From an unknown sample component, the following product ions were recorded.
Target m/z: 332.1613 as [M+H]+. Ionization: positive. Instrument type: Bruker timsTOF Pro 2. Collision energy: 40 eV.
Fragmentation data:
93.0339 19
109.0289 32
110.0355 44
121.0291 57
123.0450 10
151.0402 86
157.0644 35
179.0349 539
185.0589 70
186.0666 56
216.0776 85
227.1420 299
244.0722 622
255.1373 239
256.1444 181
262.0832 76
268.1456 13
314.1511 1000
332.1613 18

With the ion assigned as [M+H]+, the free molecule has mass 332.1613 - 1.0073 = 331.1540.
Got 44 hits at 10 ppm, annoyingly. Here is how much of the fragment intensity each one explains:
C10H21N9O2S +0.4 ppm, 82%
C17H21N3O4 +2.5 ppm, 100%
C17H21F4NO -5.7 ppm, 91%
Evidence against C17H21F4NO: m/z 121.0291 is matched only by C7H5O2+ from C17H21N3O4.
On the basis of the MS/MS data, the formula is C17H21N3O4 (+2.5 ppm; 9 rings and double bonds).
Interpreting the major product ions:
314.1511 C17H20N3O3+, loss of water (H2O)
262.0832 C12H12N3O4+, loss of C5H10
256.1444 C15H18N3O+, loss of C2H4O3
244.0722 C12H10N3O3+, loss of C5H12O
216.0776 C11H10N3O2+, loss of C6H12O2
179.0349 C9H7O4+, loss of C8H15N3
151.0402 C8H7O3+, loss of C9H15N3O
Substructure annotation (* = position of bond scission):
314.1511 *C(=O)COc1cccc(C(=O)Nc2ccn(CCC(C)C)n2)c1
262.0832 *n1ccc(NC(=O)c2cccc(OCC(=O)O)c2)n1
256.1444 *c1cccc(C(=O)Nc2ccn(CCC(C)C)n2)c1
244.0722 *C(=O)COc1cccc(C(=O)Nc2ccn(*)n2)c1
Assigned: 2-(3-{[1-(3-methylbutyl)-1H-pyrazol-3-yl]carbamoyl}phenoxy)acetic acid / C17H21N3O4 / CC(C)CCn1ccc(NC(=O)c2cccc(OCC(=O)O)c2)n1
